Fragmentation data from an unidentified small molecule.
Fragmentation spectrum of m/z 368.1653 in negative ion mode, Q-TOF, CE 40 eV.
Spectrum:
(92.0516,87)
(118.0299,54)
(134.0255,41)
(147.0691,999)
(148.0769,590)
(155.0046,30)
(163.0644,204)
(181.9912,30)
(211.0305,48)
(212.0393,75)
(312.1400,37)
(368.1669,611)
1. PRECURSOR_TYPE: [M-H]-
2. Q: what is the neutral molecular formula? C17H27N3O4S
3. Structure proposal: CCC(=O)Nc1ccc(S(=O)(=O)NCCN2CC(C)OC(C)C2)cc1
4. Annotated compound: N-(4-{[2-(2,6-dimethylmorpholin-4-yl)ethyl]sulfamoyl}phenyl)propanamide
